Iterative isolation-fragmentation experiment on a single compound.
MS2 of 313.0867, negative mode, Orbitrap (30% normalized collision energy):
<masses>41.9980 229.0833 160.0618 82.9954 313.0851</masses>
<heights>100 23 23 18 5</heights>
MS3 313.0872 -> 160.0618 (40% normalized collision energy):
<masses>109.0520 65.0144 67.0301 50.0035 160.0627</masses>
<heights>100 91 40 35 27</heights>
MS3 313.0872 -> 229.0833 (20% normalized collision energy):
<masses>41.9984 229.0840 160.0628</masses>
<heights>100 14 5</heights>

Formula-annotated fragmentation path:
C14H13N6OS- -(C7H7NOS)-> C7H6N5-
C14H13N6OS- -(C4H4S)-> C10H9N6O-
{"adduct": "[M-H]-", "formula": "C14H14N6OS", "smiles": "O=C(NCCNc1ccc(-n2cccn2)nn1)c1cccs1"}
